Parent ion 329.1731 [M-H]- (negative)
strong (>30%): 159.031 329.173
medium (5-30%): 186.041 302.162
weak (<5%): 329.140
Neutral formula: C16H22N6O2
Determine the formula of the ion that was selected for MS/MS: C16H21N6O2-
Identify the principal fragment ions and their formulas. 302.162 C15H20N5O2-, 186.041 C8H4N5O-
Unsaturation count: 9
Substructures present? methoxy, urea, piperidine, pyrazole, pyrimidine
Best-matching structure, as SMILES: COCC1(C)CCN(C(=O)Nc2cnn(-c3ncccn3)c2)CC1
Which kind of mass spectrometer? Orbitrap ID-X
CE: NCE 20/45/60 merged
